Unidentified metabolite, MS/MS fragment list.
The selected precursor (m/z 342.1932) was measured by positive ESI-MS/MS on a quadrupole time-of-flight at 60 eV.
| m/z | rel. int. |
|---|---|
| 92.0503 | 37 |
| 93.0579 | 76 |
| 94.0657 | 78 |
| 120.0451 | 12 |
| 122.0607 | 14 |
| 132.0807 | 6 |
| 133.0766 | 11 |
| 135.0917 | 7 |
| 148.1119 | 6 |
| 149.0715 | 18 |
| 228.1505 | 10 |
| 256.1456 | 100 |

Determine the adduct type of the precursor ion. [M+H]+
PRECURSOR_FORMULA: C18H24N5O2+
What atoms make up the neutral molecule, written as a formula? C18H23N5O2
Resolved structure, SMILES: COCc1n[nH]c(C2CN(C(=O)c3ccnc(C)c3)CC2C2CC2)n1
